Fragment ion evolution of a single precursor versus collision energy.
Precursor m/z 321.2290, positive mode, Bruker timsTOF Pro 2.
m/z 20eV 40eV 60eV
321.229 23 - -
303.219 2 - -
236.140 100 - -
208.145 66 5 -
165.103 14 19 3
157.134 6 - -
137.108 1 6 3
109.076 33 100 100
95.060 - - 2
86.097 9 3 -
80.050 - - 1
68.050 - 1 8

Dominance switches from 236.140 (C12H18N3O2+) to 109.076 (C6H9N2+) across the collision energy range.
Adduct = [M+H]+
Fragments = 236.140 C12H18N3O2+, 208.145 C11H18N3O+, 165.103 C9H13N2O+, 109.076 C6H9N2+
Formula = C17H28N4O2
Smiles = C1CCCC1NC(=O)C(C)NC(=O)C(C)Cc1c(C)n[nH]c1C
